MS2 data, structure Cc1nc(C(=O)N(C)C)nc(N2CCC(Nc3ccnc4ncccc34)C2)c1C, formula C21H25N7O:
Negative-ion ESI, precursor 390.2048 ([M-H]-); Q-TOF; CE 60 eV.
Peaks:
'168.0540' '5' C10H6N3- / '165.1146' '8' C8H13N4-
'155.0476' '4' / '144.0568' '100' C8H6N3-
'143.0617' '15' C9H7N2- / '129.0449' '6' C8H5N2-
'122.0732' '4' C6H8N3- / '120.0591' '7'
